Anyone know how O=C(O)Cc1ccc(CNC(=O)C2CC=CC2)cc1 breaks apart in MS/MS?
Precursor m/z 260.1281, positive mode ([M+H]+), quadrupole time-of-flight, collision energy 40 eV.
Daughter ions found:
+++ over 30%: 105.0705, 107.0494, 149.0600 | ++ 5 to 30%: 77.0392, 79.0550, 103.0548, 104.0626, 131.0496
CCS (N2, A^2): 167.1
